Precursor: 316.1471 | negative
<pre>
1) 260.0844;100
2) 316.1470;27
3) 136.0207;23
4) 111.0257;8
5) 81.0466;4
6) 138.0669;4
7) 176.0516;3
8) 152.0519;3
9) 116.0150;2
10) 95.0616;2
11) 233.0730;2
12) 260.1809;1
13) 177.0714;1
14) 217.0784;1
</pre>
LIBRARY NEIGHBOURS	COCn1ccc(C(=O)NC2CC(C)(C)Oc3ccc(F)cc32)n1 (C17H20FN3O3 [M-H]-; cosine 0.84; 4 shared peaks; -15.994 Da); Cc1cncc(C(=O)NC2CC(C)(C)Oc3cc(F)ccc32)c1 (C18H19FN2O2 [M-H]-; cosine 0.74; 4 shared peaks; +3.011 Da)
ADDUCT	[M-H]-
CANDIDATE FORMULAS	C10H20FN9S (-0.8 ppm), C17H20FN3O2 (+1.3 ppm), C9H24FN5O4S (+3.4 ppm), C14H24FN3O2S (-9.3 ppm); 29 CHNOPSFCl formulas within 10 ppm
FORMULA	C17H20FN3O2
FRAGMENTS	260.0844 C13H11FN3O2-, 138.0669 C6H8N3O-, 136.0207 C7H3FNO-, 111.0257 C6H4FO-
GROUPS	amide; benzene ring; pyrazole; aryl fluoride
SMILES	Cc1cc(C(=O)NC2CC(C)(C)Oc3cc(F)ccc32)n(C)n1
NAME	N-(7-fluoro-2,2-dimethyl-3,4-dihydro-2H-1-benzopyran-4-yl)-1,3-dimethyl-1H-pyrazole-5-carboxamide
INSTRUMENT	Bruker timsTOF Pro 2
COLLISION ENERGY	stepped 20/40/60 eV
CCS	181.0
